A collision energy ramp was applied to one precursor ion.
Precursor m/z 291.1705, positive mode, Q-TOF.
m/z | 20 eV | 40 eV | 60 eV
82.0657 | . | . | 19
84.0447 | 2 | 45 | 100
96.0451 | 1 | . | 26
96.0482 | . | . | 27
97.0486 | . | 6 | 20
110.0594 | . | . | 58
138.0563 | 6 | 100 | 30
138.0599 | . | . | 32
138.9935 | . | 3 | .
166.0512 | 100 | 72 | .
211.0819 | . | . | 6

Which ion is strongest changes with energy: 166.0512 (C8H8NO3+) at the low end, 84.0447 (C4H6NO+) at the high end.
Adduct: [M+H]+
Fragments: 166.0512 C8H8NO3+, 138.0563 C7H8NO2+, 110.0594 C6H8NO+, 96.0451 C5H6NO+, 84.0447 C4H6NO+, 82.0657 C5H8N+
Formula: C16H22N2O3
Smiles: Cc1cc(O)cc(=O)n1CC(=O)NCC1(C2CC2)CCC1
